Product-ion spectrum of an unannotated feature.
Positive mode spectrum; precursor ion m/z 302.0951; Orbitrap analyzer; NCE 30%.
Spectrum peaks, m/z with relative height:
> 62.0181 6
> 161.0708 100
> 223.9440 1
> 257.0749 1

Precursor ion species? [M+H]+. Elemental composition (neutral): C15H15N3O2S. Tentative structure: Cn1nc(CNC(=O)Cc2cccs2)cc1-c1ccco1.
